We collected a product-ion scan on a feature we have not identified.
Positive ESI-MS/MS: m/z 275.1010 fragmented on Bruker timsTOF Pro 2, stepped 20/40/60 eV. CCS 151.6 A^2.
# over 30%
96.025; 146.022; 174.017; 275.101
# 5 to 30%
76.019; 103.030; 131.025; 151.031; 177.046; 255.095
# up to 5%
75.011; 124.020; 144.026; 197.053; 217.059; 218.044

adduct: [M+H]+
precursor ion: C12H14F3N2O2+
fragments: 255.095 C12H13F2N2O2+; 174.017 C7H3F3NO+; 146.022 C6H3F3N+
formula: C12H13F3N2O2
rdbe: 6
name: 3-methyl-4-[2-(trifluoromethyl)pyridine-3-carbonyl]morpholine
smiles: CC1COCCN1C(=O)c1cccnc1C(F)(F)F
